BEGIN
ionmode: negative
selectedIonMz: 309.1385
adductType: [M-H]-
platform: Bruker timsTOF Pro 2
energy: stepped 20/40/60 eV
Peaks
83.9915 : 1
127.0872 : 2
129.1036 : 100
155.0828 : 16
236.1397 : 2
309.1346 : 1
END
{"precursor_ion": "C14H21N4O2S-", "formula": "C14H22N4O2S", "groups": "amide; urea; thiazole", "smiles": "CC(C)CNC(=O)CNC(=O)NC(c1nccs1)C1CC1"}
